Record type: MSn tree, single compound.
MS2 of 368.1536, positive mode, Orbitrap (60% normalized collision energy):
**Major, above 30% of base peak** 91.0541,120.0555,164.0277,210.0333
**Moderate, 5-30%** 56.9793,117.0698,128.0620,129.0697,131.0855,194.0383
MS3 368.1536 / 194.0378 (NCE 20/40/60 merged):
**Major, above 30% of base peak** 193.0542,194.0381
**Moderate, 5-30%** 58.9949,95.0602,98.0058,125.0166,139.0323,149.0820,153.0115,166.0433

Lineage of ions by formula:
C19H22N5OS+, minus C11H14N2 gives C8H8N3OS+
ADDUCT: [M+H]+
FORMULA: C19H21N5OS
SMILES: C1(c2ccccc2)CN(C(=O)c2csc(-c3cnn(C)c3)n2)CC1CN
